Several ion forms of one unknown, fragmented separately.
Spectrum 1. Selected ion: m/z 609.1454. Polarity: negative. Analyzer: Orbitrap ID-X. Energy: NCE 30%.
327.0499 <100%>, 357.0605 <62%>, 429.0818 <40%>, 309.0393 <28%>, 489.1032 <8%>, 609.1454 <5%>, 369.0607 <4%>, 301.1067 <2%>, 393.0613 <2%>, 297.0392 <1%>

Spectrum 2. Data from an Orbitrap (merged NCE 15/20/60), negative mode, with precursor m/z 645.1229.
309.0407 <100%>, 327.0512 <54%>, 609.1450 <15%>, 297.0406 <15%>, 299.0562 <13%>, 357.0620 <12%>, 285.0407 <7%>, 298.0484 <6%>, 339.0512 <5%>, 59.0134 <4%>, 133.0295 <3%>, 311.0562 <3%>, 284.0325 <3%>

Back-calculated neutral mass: 610.1527 from 609.1454 as [M-H]-; 610.1535 from 645.1229 as [M+Cl]-.
1. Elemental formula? C27H30O16
2. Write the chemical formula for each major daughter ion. from the [M+Cl]- precursor, 609.1450 C27H29O16-, 327.0512 C17H11O7-, 309.0407 C17H9O6-, 299.0562 C16H11O6-, 297.0406 C16H9O6-
3. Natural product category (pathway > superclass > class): Shikimates and Phenylpropanoids > Flavonoids
4. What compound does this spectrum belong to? 2''-O-beta-L-galactopyranosylorientin
5. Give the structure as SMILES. O=c1cc(-c2ccc(O)c(O)c2)oc2c(C3OC(CO)C(O)C(O)C3OC3OC(CO)C(O)C(O)C3O)c(O)cc(O)c12
